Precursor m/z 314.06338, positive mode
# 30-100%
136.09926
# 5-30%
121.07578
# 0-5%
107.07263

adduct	[M+H]+
neutral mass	313.0555
candidate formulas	C20H11NOS (-0.1 ppm), C12H15N3O3S2 (+2.0 ppm), C9H8FN7O5 (-3.2 ppm), C11H11N3O8 (+4.8 ppm); 36 CHNOPSFCl formulas within 5 ppm
formula	C12H15N3O3S2
precursor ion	C12H16N3O3S2+
fragments	136.09926 C8H12N2+; 121.07578 C7H9N2+
smiles	COc1cc(S(=O)(=O)Nc2ccccc2N(C)C)sn1
instrument	Orbitrap ID-X
collision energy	NCE 30%
